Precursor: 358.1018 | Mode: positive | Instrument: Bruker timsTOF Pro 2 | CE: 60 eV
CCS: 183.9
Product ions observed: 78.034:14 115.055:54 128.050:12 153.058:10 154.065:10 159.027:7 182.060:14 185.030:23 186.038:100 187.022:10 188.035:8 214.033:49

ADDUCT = [M+H]+
FORMULA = C21H15N3OS
FRAGMENTS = 214.033 C12H8NOS+; 186.038 C11H8NS+; 185.030 C11H7NS+; 128.050 C9H6N+; 78.034 C5H4N+
NAME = 2-(phenylsulfanyl)-N-(quinolin-2-yl)pyridine-3-carboxamide
SMILES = O=C(Nc1ccc2ccccc2n1)c1cccnc1Sc1ccccc1
